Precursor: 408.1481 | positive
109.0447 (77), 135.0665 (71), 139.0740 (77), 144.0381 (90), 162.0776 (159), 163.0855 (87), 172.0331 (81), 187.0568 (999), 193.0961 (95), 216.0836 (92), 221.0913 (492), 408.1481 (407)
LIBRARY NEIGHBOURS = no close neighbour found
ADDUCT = [M+H]+
CANDIDATE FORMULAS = C18H19F2N5O4 (+0.8 ppm), C11H25ClF2N7O3P (-1.2 ppm), C14H24ClFN7O2P (+1.6 ppm), C18H23Cl2N7 (+4.0 ppm); 75 CHNOPSFCl formulas within 5 ppm
FORMULA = C18H19F2N5O4
PRECURSOR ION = C18H20F2N5O4+
FRAGMENTS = 187.0568 C9H9F2O2+; 162.0776 C7H8N5+; 144.0381 C7H6F2O+
GROUPS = alcohol, methoxy, benzene ring, pyrazole, pyrimidine, aryl fluoride
SMILES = COc1cc(OC)c(F)c(COc2cnc(Nc3cnn(CCO)c3)nc2)c1F
INSTRUMENT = Orbitrap ID-X
COLLISION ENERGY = NCE 20/45/60 merged
